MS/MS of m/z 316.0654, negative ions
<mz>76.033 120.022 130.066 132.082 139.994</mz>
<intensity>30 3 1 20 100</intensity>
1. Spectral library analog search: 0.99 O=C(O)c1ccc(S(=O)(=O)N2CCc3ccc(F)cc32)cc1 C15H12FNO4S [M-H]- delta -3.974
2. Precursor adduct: [M-H]-
3. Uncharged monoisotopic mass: 317.0722
4. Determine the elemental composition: C16H15NO4S
5. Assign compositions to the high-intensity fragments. 139.994 C6H4O2S-; 132.082 C9H10N-; 120.022 C7H4O2-; 76.033 C6H4-
6. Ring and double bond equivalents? 10
7. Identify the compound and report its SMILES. CC1CN(S(=O)(=O)c2ccc(C(=O)O)cc2)c2ccccc21
8. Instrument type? Bruker timsTOF Pro 2
9. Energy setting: 40 eV
10. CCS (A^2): 176.1
